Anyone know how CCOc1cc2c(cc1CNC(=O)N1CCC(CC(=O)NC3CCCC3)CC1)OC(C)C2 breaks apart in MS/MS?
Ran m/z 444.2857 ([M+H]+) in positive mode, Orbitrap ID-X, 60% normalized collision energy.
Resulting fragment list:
91.0539/47 <C7H7+>;
119.0488/17 <C8H7O+>;
119.0851/26 <C9H11+>;
121.0645/20 <C8H9O+>;
126.0909/14 <C7H12NO+>;
135.0802/20 <C9H11O+>;
147.0801/100 <C10H11O+>;
148.0880/25;
149.0592/14 <C9H9O2+>;
163.0751/33 <C10H11O2+>;
163.1114/21 <C11H15O+>;
191.1064/27 <C12H15O2+>
